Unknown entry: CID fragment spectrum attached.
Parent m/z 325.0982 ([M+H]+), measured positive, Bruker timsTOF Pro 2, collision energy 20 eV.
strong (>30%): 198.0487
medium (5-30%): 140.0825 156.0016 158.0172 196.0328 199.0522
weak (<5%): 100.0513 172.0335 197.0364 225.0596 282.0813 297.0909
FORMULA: C13H14ClFN6O
SMILES: O=C(Cn1cnnn1)NC1CCN(c2ccc(Cl)c(F)c2)C1
